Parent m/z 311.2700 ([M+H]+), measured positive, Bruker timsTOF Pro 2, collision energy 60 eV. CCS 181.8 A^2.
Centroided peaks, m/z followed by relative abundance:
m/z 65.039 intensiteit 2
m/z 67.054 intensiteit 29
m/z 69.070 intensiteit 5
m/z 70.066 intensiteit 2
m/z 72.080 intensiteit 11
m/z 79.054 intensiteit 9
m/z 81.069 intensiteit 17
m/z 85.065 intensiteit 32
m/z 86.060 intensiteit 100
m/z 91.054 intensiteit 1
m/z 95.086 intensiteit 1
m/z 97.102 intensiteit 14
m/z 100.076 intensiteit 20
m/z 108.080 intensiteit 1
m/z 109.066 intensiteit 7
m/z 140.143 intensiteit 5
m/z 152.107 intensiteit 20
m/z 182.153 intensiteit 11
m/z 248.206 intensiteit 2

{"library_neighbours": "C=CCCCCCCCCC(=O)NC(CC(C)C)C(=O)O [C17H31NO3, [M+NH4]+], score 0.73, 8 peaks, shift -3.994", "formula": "C18H34N2O2", "fragments": "152.107 C9H14NO+, 100.076 C5H10NO+, 85.065 C5H9O+, 81.069 C6H9+, 67.054 C5H7+", "smiles": "CN(C)CCN(CC1CCCCC1)C(=O)CC1(O)CCCC1"}
